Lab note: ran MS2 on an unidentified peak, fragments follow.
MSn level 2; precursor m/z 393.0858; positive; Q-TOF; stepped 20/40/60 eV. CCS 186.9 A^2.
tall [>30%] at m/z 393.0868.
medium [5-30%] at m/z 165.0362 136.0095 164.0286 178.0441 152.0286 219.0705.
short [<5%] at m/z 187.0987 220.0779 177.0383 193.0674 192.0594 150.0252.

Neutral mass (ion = [M+H]+): 393.0858 - 1.0073 = 392.0785 Da.
Elemental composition C17H17FN4O2S2 (+2.1 ppm, RDBE 11), picked from 203 formulas within 10 ppm.
Interpreting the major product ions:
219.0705 C10H11N4S+, loss of C7H7FO2S
136.0095 C6H4N2S+, loss of C11H14FN2O2S
Candidate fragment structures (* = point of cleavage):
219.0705 *N1CCN(c2ncnc3ccsc23)CC1
136.0095 *c1ncnc2ccsc12
Thus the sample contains 1-(2-fluoro-5-methylbenzenesulfonyl)-4-{thieno[3,2-d]pyrimidin-4-yl}piperazine (C17H17FN4O2S2), drawn as Cc1ccc(F)c(S(=O)(=O)N2CCN(c3ncnc4ccsc34)CC2)c1.
